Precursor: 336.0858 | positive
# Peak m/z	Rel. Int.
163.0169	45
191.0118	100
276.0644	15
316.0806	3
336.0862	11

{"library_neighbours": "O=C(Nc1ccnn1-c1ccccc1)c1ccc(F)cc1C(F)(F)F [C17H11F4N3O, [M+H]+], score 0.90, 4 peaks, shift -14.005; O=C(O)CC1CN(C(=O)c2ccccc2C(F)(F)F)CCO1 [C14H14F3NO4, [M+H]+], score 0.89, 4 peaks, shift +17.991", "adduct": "[M+H]+", "neutral_mass": "335.0781", "formula": "C14H13F4NO4", "fragments": "276.0644 C12H10F4NO2+; 191.0118 C8H3F4O+; 163.0169 C7H3F4+", "smiles": "COC(=O)C1CN(C(=O)c2ccc(F)cc2C(F)(F)F)CCO1", "instrument": "Bruker timsTOF Pro 2", "collision_energy": "stepped 20/40/60 eV", "ccs": "161.2"}
